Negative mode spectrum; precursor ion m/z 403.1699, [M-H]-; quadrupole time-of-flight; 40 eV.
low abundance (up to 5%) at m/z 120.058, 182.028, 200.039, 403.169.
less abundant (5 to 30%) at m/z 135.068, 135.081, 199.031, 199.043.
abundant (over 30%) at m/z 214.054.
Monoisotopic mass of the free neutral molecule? 404.1770
MolecularFormula: C21H28N2O4S
Identify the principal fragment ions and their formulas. 214.054 C9H12NO3S-; 199.043 C9H11O3S-; 135.081 C9H11O-
For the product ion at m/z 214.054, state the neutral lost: C12H15NO
In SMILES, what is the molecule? COc1cc(C)c(S(=O)(=O)NCc2ccccc2CN2CCC(O)C2)c(C)c1
Molecule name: N-({2-[(3-hydroxypyrrolidin-1-yl)methyl]phenyl}methyl)-4-methoxy-2,6-dimethylbenzene-1-sulfonamide
